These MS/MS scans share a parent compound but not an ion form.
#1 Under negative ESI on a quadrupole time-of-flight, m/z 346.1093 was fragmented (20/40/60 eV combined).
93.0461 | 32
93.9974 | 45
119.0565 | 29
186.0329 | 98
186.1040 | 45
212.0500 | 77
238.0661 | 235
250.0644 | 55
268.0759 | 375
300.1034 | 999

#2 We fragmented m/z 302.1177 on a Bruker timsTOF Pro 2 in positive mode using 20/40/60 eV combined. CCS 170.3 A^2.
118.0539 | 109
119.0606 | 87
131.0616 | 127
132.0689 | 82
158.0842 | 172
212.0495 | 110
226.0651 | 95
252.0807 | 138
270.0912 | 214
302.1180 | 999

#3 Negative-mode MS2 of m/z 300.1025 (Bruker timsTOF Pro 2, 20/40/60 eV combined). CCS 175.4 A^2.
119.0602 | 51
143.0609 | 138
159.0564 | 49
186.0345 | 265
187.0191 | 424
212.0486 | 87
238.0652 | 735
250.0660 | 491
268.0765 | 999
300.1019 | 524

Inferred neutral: 301.1111 from 346.1093 as [M+HCOO]-; 301.1104 from 302.1177 as [M+H]+; 301.1098 from 300.1025 as [M-H]-
Determine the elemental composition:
C12H19N3O4S
What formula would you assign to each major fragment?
from the [M+H]+ precursor, 270.0912 C11H16N3O3S+; 252.0807 C11H14N3O2S+; 212.0495 C8H10N3O2S+; 158.0842 C10H10N2+; 131.0616 C8H7N2+
Candidate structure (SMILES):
S(=O)(=O)(NC)c1ccc(N2CC(OC)CC2CO)nc1
